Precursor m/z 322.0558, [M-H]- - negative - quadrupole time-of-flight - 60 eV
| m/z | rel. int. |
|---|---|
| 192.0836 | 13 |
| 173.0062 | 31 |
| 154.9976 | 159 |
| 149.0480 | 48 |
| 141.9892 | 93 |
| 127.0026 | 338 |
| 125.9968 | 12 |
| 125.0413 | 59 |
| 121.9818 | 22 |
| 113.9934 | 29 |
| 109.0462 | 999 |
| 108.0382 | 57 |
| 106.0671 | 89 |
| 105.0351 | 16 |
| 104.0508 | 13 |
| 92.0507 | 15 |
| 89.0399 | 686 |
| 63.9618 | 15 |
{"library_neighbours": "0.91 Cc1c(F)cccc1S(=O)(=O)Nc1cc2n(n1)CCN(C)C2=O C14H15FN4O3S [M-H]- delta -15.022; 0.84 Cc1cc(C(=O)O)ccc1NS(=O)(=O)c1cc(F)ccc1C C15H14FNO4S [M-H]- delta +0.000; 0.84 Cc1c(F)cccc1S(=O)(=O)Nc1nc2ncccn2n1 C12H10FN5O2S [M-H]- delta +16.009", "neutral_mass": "323.0628", "candidate_formulas": "C13H8F3N5O2 (+0.2 ppm), C15H14FNO4S (+1.0 ppm), C15H11F2NO5 (+7.9 ppm), C11H10FN7O2S (+9.3 ppm); 72 CHNOPSFCl formulas within 10 ppm", "formula": "C15H14FNO4S", "fragments": "127.0026 C6H4FS-, 109.0462 C7H6F-, 89.0399 C7H5-", "smiles": "Cc1cc(C(=O)O)ccc1NS(=O)(=O)c1cccc(F)c1C", "name": "4-(3-fluoro-2-methylbenzenesulfonamido)-3-methylbenzoic acid"}
